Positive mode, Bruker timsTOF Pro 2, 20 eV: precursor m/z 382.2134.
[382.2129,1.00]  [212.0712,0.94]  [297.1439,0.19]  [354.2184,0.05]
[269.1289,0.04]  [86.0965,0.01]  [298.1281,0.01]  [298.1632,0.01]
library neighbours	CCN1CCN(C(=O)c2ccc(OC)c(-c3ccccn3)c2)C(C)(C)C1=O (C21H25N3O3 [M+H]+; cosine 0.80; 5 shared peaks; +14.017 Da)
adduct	[M+H]+
candidate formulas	C16H33Cl2N5O (-0.2 ppm), C22H27N3O3 (+2.3 ppm), C19H31ClF3NO (+3.9 ppm), C17H27F4N3O2 (+5.7 ppm); 51 CHNOPSFCl formulas within 10 ppm
formula	C22H27N3O3
fragments	354.2184 C21H28N3O2+; 269.1289 C16H17N2O2+; 212.0712 C13H10NO2+
rdbe	11
groups	amide, lactam, methoxy, benzene ring, pyridine, piperazine
smiles	CCCN1CCN(C(=O)c2ccc(OC)c(-c3ccccn3)c2)C(C)(C)C1=O
